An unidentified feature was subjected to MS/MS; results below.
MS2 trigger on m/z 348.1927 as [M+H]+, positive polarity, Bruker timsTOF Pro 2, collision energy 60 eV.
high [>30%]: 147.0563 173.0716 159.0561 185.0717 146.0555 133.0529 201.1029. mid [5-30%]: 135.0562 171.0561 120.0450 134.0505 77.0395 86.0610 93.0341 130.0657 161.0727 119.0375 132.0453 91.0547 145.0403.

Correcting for [M+H]+, the parent compound comes out at 348.1927 - 1.0073 = 347.1854 Da.
A 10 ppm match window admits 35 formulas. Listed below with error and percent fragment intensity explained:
C18H25N3O4 +2.6 ppm, 90%
C16H22FN7O -4.5 ppm, 90%
C14H29F3NO3P +4.9 ppm, 53%
C18H26ClN5 -6.5 ppm, 86%
Tied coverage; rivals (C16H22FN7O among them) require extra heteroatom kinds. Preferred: C18H25N3O4, +2.6 ppm, RDBE 8.
Annotated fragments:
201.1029 C12H13N2O+, loss of C6H13NO3
185.0717 C11H9N2O+, loss of C7H17NO3
173.0716 C10H9N2O+, loss of C8H17NO3
159.0561 C9H7N2O+, loss of C9H19NO3
147.0563 C8H7N2O+, loss of C10H19NO3
135.0562 C7H7N2O+, loss of C11H19NO3
133.0529 C8H7NO+, loss of C10H19N2O3
Substructures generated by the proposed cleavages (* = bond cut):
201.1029 *CN(CC(*)(C)C)c1nc2ccccc2o1
185.0717 *N(CC(*)(C)C)c1nc2ccccc2o1
159.0561 *CN(C*)c1nc2ccccc2o1
135.0562 *N(*)c1nc2ccccc2o1
It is 2-{[4-(1,3-benzoxazol-2-yl)-6,6-dimethylmorpholin-2-yl]methoxy}-N,N-dimethylacetamide, C18H25N3O4; SMILES string CN(C)C(=O)COCC1CN(c2nc3ccccc3o2)CC(C)(C)O1.
